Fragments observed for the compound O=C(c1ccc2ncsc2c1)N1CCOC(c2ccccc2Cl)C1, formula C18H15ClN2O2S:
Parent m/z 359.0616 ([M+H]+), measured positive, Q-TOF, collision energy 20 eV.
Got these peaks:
big peaks, 30-100%: 162.0011 / 359.0622
mid-size peaks, 5-30%: 206.0274 / 272.0298 / 341.0518
small peaks, 0-5%: 180.0582 / 138.9951 / 288.0242
